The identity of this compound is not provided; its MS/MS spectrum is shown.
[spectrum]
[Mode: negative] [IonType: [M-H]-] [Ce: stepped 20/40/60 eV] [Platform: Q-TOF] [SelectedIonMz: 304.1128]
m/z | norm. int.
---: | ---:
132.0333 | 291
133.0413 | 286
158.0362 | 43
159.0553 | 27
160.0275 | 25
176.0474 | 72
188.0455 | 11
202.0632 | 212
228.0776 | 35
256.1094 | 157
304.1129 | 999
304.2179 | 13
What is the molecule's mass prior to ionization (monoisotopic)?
305.1198
Parent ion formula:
C15H18N3O2S-
Write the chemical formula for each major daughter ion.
256.1094 C14H14N3O2-; 202.0632 C10H8N3O2-; 176.0474 C8H6N3O2-; 133.0413 C7H5N2O-; 132.0333 C7H4N2O-
Formula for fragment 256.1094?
C14H14N3O2-
Identify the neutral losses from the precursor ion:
CH4S (methanethiol) to 256.1094
Elemental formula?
C15H19N3O2S
RDBE:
8
Annotated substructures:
amide; thioether; benzene ring; imidazole
Tentative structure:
CSC1CCCC(NC(=O)c2ccc3[nH]c(=O)[nH]c3c2)C1
Best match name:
N-[3-(methylsulfanyl)cyclohexyl]-2-oxo-2,3-dihydro-1H-1,3-benzodiazole-5-carboxamide
